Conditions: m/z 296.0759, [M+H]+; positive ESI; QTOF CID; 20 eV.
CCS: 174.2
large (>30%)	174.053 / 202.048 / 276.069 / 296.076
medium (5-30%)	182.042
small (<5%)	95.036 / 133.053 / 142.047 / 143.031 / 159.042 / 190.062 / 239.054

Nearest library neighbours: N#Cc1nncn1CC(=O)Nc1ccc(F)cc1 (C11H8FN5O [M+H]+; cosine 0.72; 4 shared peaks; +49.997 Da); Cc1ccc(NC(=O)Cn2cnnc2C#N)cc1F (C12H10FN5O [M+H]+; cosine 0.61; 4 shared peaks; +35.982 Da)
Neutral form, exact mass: 295.0681
Neutral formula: C12H8F3N5O
What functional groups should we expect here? amide, nitrile, benzene ring, trifluoromethyl
Annotated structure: N#Cc1nncn1CC(=O)Nc1ccc(C(F)(F)F)cc1
